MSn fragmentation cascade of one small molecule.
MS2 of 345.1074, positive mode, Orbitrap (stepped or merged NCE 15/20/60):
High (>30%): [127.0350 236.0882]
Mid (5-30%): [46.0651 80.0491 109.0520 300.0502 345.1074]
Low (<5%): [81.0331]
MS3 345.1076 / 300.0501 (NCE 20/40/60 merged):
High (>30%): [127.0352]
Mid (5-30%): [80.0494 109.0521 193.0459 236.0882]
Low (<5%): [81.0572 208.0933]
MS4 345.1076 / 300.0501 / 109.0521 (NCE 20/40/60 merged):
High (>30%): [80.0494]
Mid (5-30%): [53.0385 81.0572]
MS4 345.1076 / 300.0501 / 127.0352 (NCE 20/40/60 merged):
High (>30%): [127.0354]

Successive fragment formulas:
C15H19F2N2O3S+, minus C2H7N gives C13H12F2NO3S+, minus C7H5F2O2S gives C6H7NO+
C15H19F2N2O3S+, minus C2H7N gives C13H12F2NO3S+, minus C6H7NO3S gives C7H5F2+
Adduct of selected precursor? [M+H]+
What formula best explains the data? C15H18F2N2O3S
Structure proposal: CN(C)C(CNS(=O)(=O)Cc1cc(F)ccc1F)c1ccco1
